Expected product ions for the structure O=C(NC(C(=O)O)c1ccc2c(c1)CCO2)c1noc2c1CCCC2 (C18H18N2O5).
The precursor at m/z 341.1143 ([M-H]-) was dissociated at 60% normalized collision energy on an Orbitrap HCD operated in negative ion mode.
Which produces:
41.9981 999
66.0345 153
95.0499 101
97.0656 97
122.0610 354
134.0610 137
135.0450 64
144.0331 99
144.0454 672
156.0455 90
199.0516 784
200.0594 292
